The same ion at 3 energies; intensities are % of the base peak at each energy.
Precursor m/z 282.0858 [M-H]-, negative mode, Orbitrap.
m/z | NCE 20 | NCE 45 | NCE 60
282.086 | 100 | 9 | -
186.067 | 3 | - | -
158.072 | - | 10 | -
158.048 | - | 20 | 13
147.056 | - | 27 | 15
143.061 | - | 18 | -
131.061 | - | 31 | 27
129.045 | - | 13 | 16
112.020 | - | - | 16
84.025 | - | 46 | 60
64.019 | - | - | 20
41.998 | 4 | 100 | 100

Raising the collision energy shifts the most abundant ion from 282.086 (C13H11F3N3O-) to 41.998 (CNO-).
{"fragments": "158.048 C9H6N2O-, 143.061 C9H7N2-, 131.061 C8H7N2-, 129.045 C8H5N2-, 112.020 C5H3FNO-, 84.025 C4H3FN-, 64.019 C4H2N-, 41.998 CNO-", "formula": "C13H12F3N3O", "smiles": "O=C(Cc1c[nH]c2ncccc12)N1CC(C(F)(F)F)C1"}
